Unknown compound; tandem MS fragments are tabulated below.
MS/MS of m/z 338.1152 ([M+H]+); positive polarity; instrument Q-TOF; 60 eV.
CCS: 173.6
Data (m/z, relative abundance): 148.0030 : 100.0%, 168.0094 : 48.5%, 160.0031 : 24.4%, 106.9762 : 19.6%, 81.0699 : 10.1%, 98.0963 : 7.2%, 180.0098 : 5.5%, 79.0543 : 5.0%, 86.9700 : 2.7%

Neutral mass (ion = [M+H]+): 338.1152 - 1.0073 = 337.1079 Da.
Mass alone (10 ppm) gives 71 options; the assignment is C13H18F3N3O2S, error +2.2 ppm, RDBE 5.
Annotated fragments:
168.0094 C5H5F3NS+, loss of C8H14N2O2
160.0031 C6H4F2NS+, loss of C7H15FN2O2
148.0030 C5H4F2NS+, loss of C8H15FN2O2
98.0963 C6H12N+, loss of C7H7F3N2O2S
81.0699 C6H9+, loss of C7H10F3N3O2S
Substructure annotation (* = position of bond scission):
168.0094 *Cc1nc(C(F)(F)F)cs1
98.0963 *NC1CCCCC1*
81.0699 *C1CCCCC1*
This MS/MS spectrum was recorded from O=C(NCCc1nc(C(F)(F)F)cs1)NC1CCCCC1O, which has the formula C13H18F3N3O2S.
